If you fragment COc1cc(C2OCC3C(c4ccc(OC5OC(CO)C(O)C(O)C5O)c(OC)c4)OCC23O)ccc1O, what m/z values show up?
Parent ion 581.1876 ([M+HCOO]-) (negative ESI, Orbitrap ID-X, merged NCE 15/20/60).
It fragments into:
```text
373.1264   100
163.0401   37
269.0810   17
211.0604   12
193.0499   11
153.0558   11
148.0168   9
343.1160   6
270.0889   5
181.0504   5
164.0480   5
535.1801   4
284.1042   4
162.0325   4
134.0375   4
150.0323   4
```
